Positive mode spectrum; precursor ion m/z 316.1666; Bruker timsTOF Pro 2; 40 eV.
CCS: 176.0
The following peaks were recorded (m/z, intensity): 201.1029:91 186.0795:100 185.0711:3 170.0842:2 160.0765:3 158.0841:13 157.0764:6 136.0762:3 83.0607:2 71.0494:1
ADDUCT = [M+H]+
FORMULA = C17H21N3O3
SMILES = COc1cccc(C(NC(=O)C2CCCO2)c2nccn2C)c1
